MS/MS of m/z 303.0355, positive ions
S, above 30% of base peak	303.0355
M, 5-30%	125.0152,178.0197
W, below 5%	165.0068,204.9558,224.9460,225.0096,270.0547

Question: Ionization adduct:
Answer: [M+H]+
Question: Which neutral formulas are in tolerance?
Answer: C15H11ClN2OS (+0.5 ppm), C13H4F6N2 (+1.2 ppm), C7H15ClN4O3S2 (+2.7 ppm), C9H15FO6S2 (-3.9 ppm), C12H9ClF2N2O3 (+4.1 ppm); 34 CHNOPSFCl formulas within 5 ppm
Question: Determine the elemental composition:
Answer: C15H11ClN2OS
Question: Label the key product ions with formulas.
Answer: 178.0197 C8H6N2OS+; 125.0152 C7H6Cl+
Question: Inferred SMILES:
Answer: S=c1[nH]c2ccccc2c(=O)n1Cc1ccccc1Cl
Question: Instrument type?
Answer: Orbitrap ID-X
Question: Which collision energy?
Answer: 20% (normalized)
